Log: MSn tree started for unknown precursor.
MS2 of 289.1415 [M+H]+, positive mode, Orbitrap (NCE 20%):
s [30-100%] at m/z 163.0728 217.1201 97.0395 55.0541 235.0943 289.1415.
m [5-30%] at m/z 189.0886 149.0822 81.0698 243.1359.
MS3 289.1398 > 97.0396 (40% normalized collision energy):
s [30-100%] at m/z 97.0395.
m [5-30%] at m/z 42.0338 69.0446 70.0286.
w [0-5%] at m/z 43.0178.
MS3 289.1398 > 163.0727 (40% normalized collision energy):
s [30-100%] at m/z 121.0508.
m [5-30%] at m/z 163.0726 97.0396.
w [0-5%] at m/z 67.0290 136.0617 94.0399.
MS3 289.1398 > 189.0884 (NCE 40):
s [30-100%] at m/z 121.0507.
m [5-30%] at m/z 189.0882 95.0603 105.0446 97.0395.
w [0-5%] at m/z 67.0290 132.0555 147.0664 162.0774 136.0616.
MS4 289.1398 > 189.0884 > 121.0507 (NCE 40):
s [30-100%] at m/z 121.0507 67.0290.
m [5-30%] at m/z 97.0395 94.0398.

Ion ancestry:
C13H17N6O2+ -(C7H10O2)-> C6H7N6+
C13H17N6O2+ -(C5H8O2)-> C8H9N6+ -(C3H4N2)-> C5H5N4+
{"formula": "C13H16N6O2", "smiles": "CC(OCC1CC1)C(=O)Nc1ncnn1-c1ncccn1"}
